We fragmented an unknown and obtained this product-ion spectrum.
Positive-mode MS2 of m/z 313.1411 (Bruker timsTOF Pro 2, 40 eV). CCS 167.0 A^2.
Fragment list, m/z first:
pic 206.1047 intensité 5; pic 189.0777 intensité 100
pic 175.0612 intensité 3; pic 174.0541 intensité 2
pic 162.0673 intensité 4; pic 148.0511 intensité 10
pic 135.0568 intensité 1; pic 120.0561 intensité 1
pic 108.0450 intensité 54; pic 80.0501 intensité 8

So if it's [M+H]+, the molecule itself is 313.1411 - 1.0073 = 312.1338 Da.
formula_candidates=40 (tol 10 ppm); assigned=C15H16N6O2; error=+1.1 ppm; rdbe=11
Key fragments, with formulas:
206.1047 C9H12N5O+, loss of C6H5NO
189.0777 C9H9N4O+, loss of C6H8N2O
175.0612 C8H7N4O+, loss of C7H10N2O
108.0450 C6H6NO+, loss of C9H11N5O
80.0501 C5H6N+, loss of C10H11N5O2
Formula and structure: C15H16N6O2; Cn1cc(-c2nn(C)cc2C(=O)NCc2ccc(O)nc2)cn1
